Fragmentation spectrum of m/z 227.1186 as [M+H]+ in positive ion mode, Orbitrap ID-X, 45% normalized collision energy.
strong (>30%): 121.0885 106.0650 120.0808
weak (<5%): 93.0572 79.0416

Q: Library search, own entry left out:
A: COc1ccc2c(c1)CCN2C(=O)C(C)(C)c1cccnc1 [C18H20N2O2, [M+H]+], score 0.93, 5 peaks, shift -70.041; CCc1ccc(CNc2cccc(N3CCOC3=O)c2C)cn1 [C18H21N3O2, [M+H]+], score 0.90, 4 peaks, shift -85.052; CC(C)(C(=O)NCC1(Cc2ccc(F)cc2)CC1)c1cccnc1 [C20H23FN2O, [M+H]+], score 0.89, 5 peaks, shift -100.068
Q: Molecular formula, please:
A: C14H14N2O
Q: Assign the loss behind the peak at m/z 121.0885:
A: C6H4NO
Q: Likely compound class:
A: Carbonyl compounds
Q: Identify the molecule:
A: metyrapone
Q: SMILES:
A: CC(C)(C(=O)c1cccnc1)c1cccnc1
